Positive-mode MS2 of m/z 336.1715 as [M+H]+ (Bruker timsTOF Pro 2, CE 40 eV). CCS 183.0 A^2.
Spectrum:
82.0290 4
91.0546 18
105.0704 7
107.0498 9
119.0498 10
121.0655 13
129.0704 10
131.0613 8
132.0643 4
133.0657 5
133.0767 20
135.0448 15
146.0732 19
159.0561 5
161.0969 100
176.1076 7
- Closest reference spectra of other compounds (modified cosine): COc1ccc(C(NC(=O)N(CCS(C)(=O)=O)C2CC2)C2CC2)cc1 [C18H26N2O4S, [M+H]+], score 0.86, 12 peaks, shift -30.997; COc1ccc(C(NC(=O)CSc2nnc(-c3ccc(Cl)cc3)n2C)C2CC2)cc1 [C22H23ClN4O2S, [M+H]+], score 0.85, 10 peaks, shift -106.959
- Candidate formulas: C20H21N3O2 (+2.5 ppm), C10H22FN9OS (-2.9 ppm), C15H22ClN7 (+5.1 ppm), C15H21F4N3O (+6.4 ppm); 37 CHNOPSFCl formulas within 10 ppm
- What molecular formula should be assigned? C20H21N3O2
- SMILES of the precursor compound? COc1cccc(C2CCCN2C(=O)Nc2ccc3[nH]ccc3c2)c1
